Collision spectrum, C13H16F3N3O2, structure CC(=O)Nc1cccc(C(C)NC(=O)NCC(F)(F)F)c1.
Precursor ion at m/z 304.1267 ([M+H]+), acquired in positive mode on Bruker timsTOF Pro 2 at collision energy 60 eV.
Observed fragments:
120.081 100 C8H10N+
103.055 33 C8H7+
77.036 11
93.060 7
121.077 7
92.047 7
92.049 6 C6H6N+
77.041 6
119.075 5
93.071 5
77.038 5 C6H5+
80.032 5 C2H4F2N+
94.065 5 C6H8N+
95.069 4
119.069 4
91.054 4 C7H7+
Collision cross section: 160.7
